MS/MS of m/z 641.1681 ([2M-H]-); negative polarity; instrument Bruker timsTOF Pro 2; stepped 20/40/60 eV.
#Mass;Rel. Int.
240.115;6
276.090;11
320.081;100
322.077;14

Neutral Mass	321.0880
Formula	C15H16ClN3O3
Fragments	320.081 C15H15ClN3O3-; 240.115 C14H14N3O-
Smiles	CCn1nc(C)c(C(=O)Nc2cc(Cl)cc(C(=O)O)c2)c1C
